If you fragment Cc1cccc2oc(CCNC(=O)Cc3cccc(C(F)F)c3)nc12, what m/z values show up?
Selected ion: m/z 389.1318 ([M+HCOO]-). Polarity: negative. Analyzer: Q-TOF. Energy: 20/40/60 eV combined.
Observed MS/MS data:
101.0396/0.08 "C8H5-"
107.0388/0.02
131.0355/0.07
131.0390/0.04
141.0522/0.31 "C8H7F2-"
145.0524/0.14
146.0615/1.00 "C9H8NO-"
184.0523/0.05
184.0580/0.17 "C9H8F2NO-"
227.0226/0.04
343.1290/0.03 "C19H17F2N2O2-"
